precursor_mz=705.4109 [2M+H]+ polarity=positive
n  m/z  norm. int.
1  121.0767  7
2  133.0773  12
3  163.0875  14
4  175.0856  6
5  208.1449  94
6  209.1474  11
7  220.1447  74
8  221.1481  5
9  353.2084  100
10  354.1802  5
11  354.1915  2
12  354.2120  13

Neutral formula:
C19H24N6O
Assign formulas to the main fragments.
353.2084 C19H25N6O+, 220.1447 C12H18N3O+, 208.1449 C11H18N3O+
Tentative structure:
CCN1C(=O)CCC(CNc2nc(C)ccc2C#N)C1c1cnn(C)c1
Instrument:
Bruker timsTOF Pro 2
CE:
stepped 20/40/60 eV
CCS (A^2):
273.3
